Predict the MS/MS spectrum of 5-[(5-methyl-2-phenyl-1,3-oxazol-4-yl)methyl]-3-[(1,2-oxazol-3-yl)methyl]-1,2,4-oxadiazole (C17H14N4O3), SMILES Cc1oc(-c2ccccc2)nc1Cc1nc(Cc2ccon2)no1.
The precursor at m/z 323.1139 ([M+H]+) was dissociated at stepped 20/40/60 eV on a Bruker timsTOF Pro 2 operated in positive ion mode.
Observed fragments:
STRONG, over 30%	172.0763; 104.0501; 323.1139
MEDIUM, 5 to 30%	200.0711; 77.0387; 105.0341; 124.0514
WEAK, up to 5%	220.0711; 96.0562; 295.1177; 69.0338
CCS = 170.2
